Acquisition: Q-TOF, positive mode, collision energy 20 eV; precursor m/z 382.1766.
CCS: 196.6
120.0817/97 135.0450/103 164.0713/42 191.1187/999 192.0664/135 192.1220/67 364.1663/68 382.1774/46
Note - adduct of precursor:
[M+H]+
Which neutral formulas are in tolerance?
C15H28ClF4NO3 (-0.2 ppm), C21H23N3O4 (+1.2 ppm), C15H25F2N3O6 (-4.8 ppm); 79 CHNOPSFCl formulas within 10 ppm
What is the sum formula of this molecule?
C21H23N3O4
Are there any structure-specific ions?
135.0450 = methylenedioxybenzyl or methoxybenzoyl
Translate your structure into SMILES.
COc1cccc(C(=O)NCC(=O)NC2CC(C)N(c3ccccc3)C2=O)c1
